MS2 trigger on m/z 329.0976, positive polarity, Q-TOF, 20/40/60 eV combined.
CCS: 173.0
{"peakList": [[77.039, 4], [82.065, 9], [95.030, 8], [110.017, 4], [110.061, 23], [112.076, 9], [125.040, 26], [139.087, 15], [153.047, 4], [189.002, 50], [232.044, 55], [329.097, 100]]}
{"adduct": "[M+H]+", "precursor_ion": "C14H18FN2O4S+", "fragments": "232.044 C9H11FNO3S+; 189.002 C7H6FO3S+; 125.040 C7H6FO+; 112.076 C6H10NO+; 82.065 C5H8N+", "formula": "C14H17FN2O4S", "rdbe": "7", "groups": "methoxy; sulfonamide; benzene ring; aryl fluoride", "smiles": "COc1cc(S(=O)(=O)N(C)Cc2c(C)noc2C)ccc1F"}
